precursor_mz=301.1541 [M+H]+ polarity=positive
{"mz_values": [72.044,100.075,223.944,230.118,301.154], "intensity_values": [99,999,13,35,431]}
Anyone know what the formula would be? C17H20N2O3. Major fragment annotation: 100.075 C5H10NO+; 72.044 C3H6NO+. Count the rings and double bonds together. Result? 9. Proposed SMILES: CCN(CC)C(=O)Oc1cc(=O)n2c3c(cccc13)CCC2. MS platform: Orbitrap ID-X. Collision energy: 20% (normalized).
